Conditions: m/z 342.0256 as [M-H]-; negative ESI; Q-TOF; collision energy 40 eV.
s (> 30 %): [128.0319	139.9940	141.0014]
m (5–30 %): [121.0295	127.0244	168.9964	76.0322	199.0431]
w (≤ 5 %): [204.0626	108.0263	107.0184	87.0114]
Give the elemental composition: C14H11F2NO5S
Determine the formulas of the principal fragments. 168.9964 C7H5O3S-; 141.0014 C6H5O2S-; 139.9940 C6H4O2S-; 128.0319 C6H4F2N-; 121.0295 C7H5O2-
Which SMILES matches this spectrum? N(c1cc(F)ccc1F)S(=O)(=O)c1ccc(OC)c(C(=O)O)c1
